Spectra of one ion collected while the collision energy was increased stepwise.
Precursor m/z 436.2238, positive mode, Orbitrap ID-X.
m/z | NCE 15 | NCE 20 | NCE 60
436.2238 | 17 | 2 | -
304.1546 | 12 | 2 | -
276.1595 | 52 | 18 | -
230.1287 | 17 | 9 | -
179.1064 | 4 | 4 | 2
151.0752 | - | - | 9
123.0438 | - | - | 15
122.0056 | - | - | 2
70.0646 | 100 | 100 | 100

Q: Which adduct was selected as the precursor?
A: [M+H]+
Q: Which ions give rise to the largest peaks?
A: 276.1595 C16H22NO3+; 230.1287 C13H16N3O+; 70.0646 C4H8N+
Q: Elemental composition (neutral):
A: C25H29N3O4
Q: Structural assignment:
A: CCOc1ccc(CC(=O)N2CCCC2c2nc(-c3ccccc3C)no2)cc1OCC
Q: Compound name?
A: 2-(3,4-DIETHOXYPHENYL)-1-{2-[3-(2-METHYLPHENYL)-1,2,4-OXADIAZOL-5-YL]PYRROLIDIN-1-YL}ETHAN-1-ONE
